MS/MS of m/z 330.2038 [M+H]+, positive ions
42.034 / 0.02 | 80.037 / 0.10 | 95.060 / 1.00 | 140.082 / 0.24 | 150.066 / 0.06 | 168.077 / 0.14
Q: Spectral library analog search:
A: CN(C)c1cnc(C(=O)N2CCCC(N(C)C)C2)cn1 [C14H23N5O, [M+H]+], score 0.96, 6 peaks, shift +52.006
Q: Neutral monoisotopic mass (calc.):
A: 329.1964
Q: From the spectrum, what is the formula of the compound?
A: C16H23N7O
Q: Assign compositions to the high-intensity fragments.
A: 150.066 C7H8N3O+, 95.060 C5H7N2+, 80.037 C4H4N2+
Q: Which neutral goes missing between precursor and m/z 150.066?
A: C9H16N4
Q: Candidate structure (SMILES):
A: CCn1cnnc1C1CCCN(C(=O)c2cnc(N(C)C)cn2)C1
Q: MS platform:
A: Orbitrap ID-X
Q: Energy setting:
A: NCE 60
